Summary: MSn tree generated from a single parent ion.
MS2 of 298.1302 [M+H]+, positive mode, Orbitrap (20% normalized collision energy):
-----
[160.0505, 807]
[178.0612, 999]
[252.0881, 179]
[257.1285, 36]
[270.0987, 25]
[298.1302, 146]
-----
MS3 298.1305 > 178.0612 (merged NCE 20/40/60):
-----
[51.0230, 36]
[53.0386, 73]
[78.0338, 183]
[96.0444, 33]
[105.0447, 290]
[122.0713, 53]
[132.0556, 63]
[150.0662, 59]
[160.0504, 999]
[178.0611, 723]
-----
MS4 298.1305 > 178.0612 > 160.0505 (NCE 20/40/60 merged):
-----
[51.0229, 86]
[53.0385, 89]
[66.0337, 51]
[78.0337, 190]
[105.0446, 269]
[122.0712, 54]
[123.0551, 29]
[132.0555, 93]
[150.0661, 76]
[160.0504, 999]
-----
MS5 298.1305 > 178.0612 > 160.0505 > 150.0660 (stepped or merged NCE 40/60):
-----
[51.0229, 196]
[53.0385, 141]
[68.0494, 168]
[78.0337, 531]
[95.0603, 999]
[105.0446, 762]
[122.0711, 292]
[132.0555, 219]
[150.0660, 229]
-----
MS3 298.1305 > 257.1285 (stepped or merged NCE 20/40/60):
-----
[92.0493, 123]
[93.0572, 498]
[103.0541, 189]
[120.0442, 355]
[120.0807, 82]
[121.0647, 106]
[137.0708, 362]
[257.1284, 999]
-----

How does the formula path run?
C15H16N5O2+ -(C2HO)-> C13H15N5O+
1. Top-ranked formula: C15H15N5O2
2. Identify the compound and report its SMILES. c1(OCC)ncccc1NC(=O)c1cnn2ccc(C)nc12
